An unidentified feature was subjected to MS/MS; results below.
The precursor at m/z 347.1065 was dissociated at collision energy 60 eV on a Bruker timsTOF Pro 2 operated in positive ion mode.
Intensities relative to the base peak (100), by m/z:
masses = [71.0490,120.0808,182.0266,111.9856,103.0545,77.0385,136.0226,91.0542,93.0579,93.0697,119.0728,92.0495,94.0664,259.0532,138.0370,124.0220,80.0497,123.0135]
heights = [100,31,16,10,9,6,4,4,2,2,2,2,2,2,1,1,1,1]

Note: [M+H]+ assumed; M = 347.1065 - 1.0073 = 346.0992 Da.
formula_candidates=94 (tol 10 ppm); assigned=C17H18N2O4S; error=+1.4 ppm; rdbe=10
Given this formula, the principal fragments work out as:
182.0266 C8H8NO2S+, loss of C9H11NO2
136.0226 C7H6NS+, loss of C10H13NO4
120.0808 C8H10N+, loss of C9H9NO4S
111.9856 C4H2NOS+, loss of C13H17NO3
103.0545 C8H7+, loss of C9H12N2O4S
77.0385 C6H5+, loss of C11H14N2O4S; phenyl
71.0490 C4H7O+, loss of C13H12N2O3S
The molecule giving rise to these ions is c1(NC(=O)c2csc(C3CCCO3)n2)ccc(C(C)C(=O)O)cc1 (C17H18N2O4S).
